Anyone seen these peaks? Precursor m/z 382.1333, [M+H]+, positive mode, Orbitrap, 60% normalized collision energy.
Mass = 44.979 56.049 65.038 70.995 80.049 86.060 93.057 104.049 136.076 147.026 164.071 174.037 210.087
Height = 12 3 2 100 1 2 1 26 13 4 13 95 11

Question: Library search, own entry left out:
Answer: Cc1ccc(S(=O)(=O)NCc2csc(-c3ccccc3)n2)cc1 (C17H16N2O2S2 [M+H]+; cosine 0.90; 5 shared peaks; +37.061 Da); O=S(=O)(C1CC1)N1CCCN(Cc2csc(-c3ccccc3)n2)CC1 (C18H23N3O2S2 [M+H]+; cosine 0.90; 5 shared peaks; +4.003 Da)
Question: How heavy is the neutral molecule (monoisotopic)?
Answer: 381.1259
Question: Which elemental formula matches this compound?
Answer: C19H19N5O2S
Question: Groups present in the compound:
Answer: amide; benzene ring; morpholine; thiazole
Question: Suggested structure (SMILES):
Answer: n1c(CNC(=O)c2ccc(N3CCOCC3)nn2)csc1-c1ccccc1
